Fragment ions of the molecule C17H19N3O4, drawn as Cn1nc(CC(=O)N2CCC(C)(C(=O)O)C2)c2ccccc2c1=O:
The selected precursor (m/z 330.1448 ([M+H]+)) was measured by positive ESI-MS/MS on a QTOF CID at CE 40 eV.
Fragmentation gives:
dominant [30-100%]	146.061 155.061 [C10H7N2+] 173.072 [C10H9N2O+]
intermediate [5-30%]	84.082 [C5H10N+] 112.076 [C6H10NO+] 130.087 [C6H12NO2+] 144.044 [C9H6NO+] 145.054 145.076 [C9H9N2+]
minor [0-5%]	116.051 171.055 [C10H7N2O+]
